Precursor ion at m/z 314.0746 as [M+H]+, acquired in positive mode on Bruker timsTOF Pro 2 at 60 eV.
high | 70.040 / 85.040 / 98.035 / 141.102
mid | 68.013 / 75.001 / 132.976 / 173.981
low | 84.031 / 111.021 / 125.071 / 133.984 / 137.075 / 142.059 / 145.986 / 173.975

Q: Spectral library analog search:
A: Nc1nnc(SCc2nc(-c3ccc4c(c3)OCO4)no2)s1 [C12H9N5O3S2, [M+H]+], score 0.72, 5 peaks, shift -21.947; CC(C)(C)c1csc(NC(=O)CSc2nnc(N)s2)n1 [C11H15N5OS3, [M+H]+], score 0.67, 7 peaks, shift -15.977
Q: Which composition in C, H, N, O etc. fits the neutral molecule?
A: C11H15N5O2S2
Q: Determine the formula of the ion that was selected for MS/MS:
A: C11H16N5O2S2+
Q: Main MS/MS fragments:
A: 141.102 C7H13N2O+; 85.040 C3H5N2O+; 68.013 C3H2NO+
Q: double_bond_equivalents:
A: 7
Q: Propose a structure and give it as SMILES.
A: CC(C)(C)c1cc(NC(=O)CSc2nnc(N)s2)on1
